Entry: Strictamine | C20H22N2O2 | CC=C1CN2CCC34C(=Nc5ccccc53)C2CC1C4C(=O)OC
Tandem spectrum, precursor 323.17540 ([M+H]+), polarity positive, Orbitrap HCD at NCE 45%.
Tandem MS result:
strong (>30%): 323.17575 220.11207 234.12749 263.15413
medium (5-30%): 156.08041 194.05994 294.14918 291.14954
